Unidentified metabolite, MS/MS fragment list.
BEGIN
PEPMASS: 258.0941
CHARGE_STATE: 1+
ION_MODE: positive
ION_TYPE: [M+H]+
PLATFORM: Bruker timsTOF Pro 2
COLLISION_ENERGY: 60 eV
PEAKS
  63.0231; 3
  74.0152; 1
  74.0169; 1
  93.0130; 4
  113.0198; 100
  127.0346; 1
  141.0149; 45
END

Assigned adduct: [M+H]+. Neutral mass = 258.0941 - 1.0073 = 257.0868 Da.
Taking C12H13F2NO3 from the 18 candidates at 10 ppm (+1.8 ppm error, RDBE 6).
The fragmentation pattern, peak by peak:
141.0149 C7H3F2O+, loss of C5H11NO2
113.0198 C6H3F2+, loss of C6H11NO3
93.0130 C6H2F+, loss of C6H12FNO3
63.0231 C5H3+, loss of C7H11F2NO3
Bond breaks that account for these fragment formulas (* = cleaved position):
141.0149 *C(=O)c1c(F)cccc1F
113.0198 *c1c(F)cccc1F
All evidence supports C12H13F2NO3 with the connectivity CC(C)C(NC(=O)c1c(F)cccc1F)C(=O)O.
